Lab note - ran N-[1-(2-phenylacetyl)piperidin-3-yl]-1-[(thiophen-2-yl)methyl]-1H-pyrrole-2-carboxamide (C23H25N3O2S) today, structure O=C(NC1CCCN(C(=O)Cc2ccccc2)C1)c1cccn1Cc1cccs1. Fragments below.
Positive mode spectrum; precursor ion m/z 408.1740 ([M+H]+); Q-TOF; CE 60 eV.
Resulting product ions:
84.0813: 0.06
91.0548: 0.05
97.0114: 1.00
99.0072: 0.06
127.0877: 0.03
